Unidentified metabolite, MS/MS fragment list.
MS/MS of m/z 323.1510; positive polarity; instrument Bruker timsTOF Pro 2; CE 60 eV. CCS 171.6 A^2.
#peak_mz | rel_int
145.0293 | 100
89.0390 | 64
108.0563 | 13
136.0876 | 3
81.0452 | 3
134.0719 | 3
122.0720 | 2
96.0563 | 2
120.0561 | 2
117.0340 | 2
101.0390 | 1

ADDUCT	[M+H]+
NEUTRAL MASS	322.1430
PRECURSOR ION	C18H19N4O2+
FRAGMENTS	145.0293 C9H5O2+; 136.0876 C7H10N3+; 108.0563 C5H6N3+; 89.0390 C7H5+; 81.0452 C4H5N2+
FORMULA	C18H18N4O2
RDBE	12
GROUPS	amide, aniline nitrogen, benzene ring, furan
SMILES	O=C(c1cc2ccccc2o1)N1CCCN(c2cccnn2)CC1
NAME	1-(1-benzofuran-2-carbonyl)-4-(pyridazin-3-yl)-1,4-diazepane
